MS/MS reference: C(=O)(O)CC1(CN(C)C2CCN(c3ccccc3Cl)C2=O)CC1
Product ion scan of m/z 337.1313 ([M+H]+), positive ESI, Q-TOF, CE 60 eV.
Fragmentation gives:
+++ (>30%): 140.027 [C7H7ClN+]. ++ (5-30%): 138.011 [C7H5ClN+] 77.039 [C6H5+]. + (<5%): 111.000 [C6H4Cl+] 104.050 [C7H6N+] 71.050 [C4H7O+] 130.066 [C9H8N+].
